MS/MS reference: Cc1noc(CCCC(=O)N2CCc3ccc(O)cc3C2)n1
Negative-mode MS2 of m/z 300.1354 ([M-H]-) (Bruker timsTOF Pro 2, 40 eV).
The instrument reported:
mz,intensity
82.0183,95
119.0499,759
131.0495,119
132.0453,78
144.0458,377
146.0615,999
148.0764,361
190.0864,468
Ion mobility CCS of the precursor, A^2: 175.3
